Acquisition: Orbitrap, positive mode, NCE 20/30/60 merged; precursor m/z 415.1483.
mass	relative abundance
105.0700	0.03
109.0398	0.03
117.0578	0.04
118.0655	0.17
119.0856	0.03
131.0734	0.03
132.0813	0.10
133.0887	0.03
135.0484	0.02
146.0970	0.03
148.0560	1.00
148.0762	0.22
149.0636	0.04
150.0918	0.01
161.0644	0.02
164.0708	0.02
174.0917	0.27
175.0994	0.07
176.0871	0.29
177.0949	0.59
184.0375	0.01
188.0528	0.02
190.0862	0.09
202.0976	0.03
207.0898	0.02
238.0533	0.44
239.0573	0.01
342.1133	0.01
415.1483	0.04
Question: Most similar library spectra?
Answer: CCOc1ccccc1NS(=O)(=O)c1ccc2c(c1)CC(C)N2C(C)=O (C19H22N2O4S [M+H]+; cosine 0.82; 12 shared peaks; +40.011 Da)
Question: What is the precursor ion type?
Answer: [M+H]+
Question: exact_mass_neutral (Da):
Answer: 414.1413
Question: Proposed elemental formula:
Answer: C22H23FN2O3S
Question: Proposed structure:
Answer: c1ccc(F)c2c1N(S(=O)(=O)c1ccc3c(c1)CC(C)N3C(C)=O)CC21CCC1
